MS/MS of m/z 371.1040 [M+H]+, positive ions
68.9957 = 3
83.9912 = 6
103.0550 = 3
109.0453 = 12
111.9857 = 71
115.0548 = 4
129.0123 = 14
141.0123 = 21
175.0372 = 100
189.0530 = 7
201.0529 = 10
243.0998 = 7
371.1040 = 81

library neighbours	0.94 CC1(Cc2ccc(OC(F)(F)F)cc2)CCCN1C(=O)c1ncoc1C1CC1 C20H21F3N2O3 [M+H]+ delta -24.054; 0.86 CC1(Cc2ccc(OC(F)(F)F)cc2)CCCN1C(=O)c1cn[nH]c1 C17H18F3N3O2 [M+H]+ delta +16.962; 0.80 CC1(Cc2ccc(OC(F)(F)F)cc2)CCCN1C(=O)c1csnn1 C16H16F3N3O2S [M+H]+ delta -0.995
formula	C17H17F3N2O2S
precursor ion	C17H18F3N2O2S+
fragments	243.0998 C13H14F3O+; 201.0529 C10H8F3O+; 175.0372 C8H6F3O+; 141.0123 C5H5N2OS+; 111.9857 C4H2NOS+
smiles	CC1(Cc2ccc(OC(F)(F)F)cc2)CCCN1C(=O)c1cscn1
instrument	Bruker timsTOF Pro 2
collision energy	stepped 20/40/60 eV
ccs	175.4
